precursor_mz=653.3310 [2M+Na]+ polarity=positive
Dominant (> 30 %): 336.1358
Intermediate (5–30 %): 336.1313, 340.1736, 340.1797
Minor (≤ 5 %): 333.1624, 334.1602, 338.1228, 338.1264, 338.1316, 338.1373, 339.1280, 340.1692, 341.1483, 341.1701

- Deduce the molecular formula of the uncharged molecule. C16H21N5O2
- Instrument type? Bruker timsTOF Pro 2
- CE: 20 eV
- Collision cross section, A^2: 253.9
